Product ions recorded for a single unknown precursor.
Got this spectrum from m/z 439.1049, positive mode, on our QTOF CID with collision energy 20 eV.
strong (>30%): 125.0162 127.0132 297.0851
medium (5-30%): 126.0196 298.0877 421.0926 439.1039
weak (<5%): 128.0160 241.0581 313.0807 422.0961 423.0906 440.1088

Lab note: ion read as [M+H]+, so M = 439.1049 - 1.0073 = 438.0976 Da.
10 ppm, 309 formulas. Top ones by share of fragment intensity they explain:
C17H11F5N8O +0.1 ppm, 97%
C21H15FN4O6 +0.1 ppm, 97%
C17H14N10O3S +1.2 ppm, 97%
C21H18ClF3N2O3 +4.2 ppm, 97%
Peak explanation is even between C21H18ClF3N2O3 and C17H11F5N8O. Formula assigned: C21H18ClF3N2O3 (+4.2 ppm, RDBE 12).
Going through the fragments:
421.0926 C21H17ClF3N2O2+, loss of water (H2O)
241.0581 C11H8F3N2O+, loss of C10H11ClO2
The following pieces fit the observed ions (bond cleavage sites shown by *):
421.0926 *C(COCc1ccccc1Cl)Cn1nc(-c2ccccc2)cc(C(F)(F)F)c1=O
241.0581 *n1nc(-c2ccccc2)cc(C(F)(F)F)c1=O
Hit: 2-{3-[(2-chlorophenyl)methoxy]-2-hydroxypropyl}-6-phenyl-4-(trifluoromethyl)-2,3-dihydropyridazin-3-one, C21H18ClF3N2O3, FC(F)(F)c1cc(-c2ccccc2)nn(CC(O)COCc2ccccc2Cl)c1=O
